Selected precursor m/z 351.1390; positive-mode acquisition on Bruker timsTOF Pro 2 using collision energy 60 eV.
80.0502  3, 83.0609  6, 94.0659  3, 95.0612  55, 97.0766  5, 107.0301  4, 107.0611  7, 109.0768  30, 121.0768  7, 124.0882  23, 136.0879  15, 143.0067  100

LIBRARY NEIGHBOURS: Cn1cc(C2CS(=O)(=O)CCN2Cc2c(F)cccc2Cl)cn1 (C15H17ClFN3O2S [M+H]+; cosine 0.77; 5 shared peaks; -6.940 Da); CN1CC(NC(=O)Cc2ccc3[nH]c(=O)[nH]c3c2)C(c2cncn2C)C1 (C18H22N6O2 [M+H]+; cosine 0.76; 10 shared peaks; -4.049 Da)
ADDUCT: [M+H]+
FORMULA: C17H20ClFN4O
SMILES: CN(Cc1c(F)cccc1Cl)C(=O)C1CNCC1c1cnn(C)c1
